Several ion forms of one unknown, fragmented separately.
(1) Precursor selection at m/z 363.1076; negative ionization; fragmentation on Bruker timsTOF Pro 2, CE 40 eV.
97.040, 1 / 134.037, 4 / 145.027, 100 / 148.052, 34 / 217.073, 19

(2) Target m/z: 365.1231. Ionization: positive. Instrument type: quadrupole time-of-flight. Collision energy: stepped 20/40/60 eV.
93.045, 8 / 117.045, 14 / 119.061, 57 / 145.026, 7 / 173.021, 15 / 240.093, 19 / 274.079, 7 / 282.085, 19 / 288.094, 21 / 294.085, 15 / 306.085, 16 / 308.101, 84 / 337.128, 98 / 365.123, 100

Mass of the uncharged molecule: 364.1149 from 363.1076 as [M-H]-, 364.1158 from 365.1231 as [M+H]+.
formula: C17H15F3N4O2
fragments: from the [M+H]+ precursor, 337.128 C16H16F3N4O+; 308.101 C15H13F3N3O+; 288.094 C15H12F2N3O+; 282.085 C13H11F3N3O+; 119.061 C7H7N2+
smiles: O=C1CN(c2ccc(NC(=O)c3ccccc3C(F)(F)F)cn2)CCN1
